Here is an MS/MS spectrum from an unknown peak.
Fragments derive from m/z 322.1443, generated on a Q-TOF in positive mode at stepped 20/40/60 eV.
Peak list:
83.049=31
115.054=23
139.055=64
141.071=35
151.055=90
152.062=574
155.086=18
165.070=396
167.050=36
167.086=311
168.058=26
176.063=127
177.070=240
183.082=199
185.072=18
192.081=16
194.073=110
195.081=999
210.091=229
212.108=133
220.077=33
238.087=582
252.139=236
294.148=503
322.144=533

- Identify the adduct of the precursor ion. [M+H-H2O]+
- How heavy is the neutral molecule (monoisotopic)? 339.1471
- Fragment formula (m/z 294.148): C19H20NO2+
- Which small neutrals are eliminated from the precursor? CO (carbon monoxide) to 294.148
- Neutral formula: C20H21NO4
- Which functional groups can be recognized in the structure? carboxylic acid; amide; benzene ring
- Output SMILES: CC(C)(CC(=O)Nc1cccc(-c2ccc3c(c2)CCO3)c1)C(=O)O
